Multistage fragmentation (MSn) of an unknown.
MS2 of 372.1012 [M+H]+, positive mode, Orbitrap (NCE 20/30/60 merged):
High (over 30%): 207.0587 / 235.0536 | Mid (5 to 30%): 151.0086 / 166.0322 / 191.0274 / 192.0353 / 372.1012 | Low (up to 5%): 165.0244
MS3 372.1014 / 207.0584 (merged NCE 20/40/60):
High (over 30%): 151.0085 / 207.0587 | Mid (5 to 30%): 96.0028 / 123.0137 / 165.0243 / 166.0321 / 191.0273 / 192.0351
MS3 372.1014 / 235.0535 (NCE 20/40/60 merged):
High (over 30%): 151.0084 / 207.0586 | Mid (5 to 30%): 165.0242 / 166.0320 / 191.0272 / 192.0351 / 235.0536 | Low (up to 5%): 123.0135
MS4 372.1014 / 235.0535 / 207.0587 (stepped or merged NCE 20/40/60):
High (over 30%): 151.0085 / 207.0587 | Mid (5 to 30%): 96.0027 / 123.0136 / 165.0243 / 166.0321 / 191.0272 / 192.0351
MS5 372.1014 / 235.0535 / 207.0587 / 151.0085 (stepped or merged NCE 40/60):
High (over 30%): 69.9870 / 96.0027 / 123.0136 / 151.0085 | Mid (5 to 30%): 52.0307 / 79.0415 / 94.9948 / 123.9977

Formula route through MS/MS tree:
C18H18N3O4S+, minus C8H7NO3 gives C10H11N2OS+
C18H18N3O4S+, minus C7H7NO2 gives C11H11N2O2S+, minus CO gives C10H11N2OS+, minus C3H6N gives C7H5NOS+
{"formula": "C18H17N3O4S", "smiles": "COc1cccc2sc(N(C)CC(=O)Nc3ccc4c(c3)OCO4)nc12"}
